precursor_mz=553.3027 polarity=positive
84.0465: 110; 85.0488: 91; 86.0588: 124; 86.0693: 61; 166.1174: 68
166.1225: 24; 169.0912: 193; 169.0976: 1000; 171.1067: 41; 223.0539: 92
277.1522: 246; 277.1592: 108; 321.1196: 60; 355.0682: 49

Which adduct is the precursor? [2M+H]+
Formula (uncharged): C15H20N2O3
Main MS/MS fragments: 169.0976 C8H13N2O2+; 86.0588 C4H8NO+
Unsaturation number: 7
Give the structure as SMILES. c1(C)ccccc1OCC(C)NC(=O)C1CCC(=O)N1
Instrument: Bruker timsTOF Pro 2
Collision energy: 40 eV
Collision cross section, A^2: 225.7
